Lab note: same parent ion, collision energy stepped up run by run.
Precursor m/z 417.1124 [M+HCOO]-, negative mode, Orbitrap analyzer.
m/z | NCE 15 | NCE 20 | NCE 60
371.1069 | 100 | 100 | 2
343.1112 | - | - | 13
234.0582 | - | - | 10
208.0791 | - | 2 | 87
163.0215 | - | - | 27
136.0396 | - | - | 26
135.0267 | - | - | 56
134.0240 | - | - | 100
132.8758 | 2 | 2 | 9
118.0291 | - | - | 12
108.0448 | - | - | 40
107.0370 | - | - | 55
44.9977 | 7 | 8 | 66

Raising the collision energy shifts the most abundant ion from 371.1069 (C19H19N2O4S-) to 134.0240 (C7H4NO2-).
Annotated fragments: 371.1069 C19H19N2O4S-; 343.1112 C18H19N2O3S-; 208.0791 C11H14NOS-; 163.0215 C9H7OS-; 136.0396 C7H6NO2-; 135.0267 C8H7S-; 134.0240 C7H4NO2-; 118.0291 C7H4NO-. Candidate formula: C19H20N2O4S. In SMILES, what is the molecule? O1COc2ccc(NC(=O)C3CCc4sc(C(=O)N(C)C)cc4C3)cc21. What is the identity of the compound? N5-(2H-1,3-BENZODIOXOL-5-YL)-N2,N2-DIMETHYL-4,5,6,7-TETRAHYDRO-1-BENZOTHIOPHENE-2,5-DICARBOXAMIDE.
